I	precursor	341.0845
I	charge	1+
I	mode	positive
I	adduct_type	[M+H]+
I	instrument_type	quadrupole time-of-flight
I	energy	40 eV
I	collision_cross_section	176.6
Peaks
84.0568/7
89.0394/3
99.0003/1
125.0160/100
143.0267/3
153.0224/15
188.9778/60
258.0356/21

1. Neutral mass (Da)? 340.0761
2. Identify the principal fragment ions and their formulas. 258.0356 C11H13ClNO2S+; 188.9778 C7H6ClO2S+; 153.0224 C5H5N4S+; 125.0160 C7H6Cl+; 84.0568 C3H6N3+
3. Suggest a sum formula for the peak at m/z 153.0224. C5H5N4S+
4. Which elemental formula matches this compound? C14H17ClN4O2S
5. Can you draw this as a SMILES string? c1(Cl)cc(S(=O)(=O)N2CCCC2c2nncn2C)ccc1C
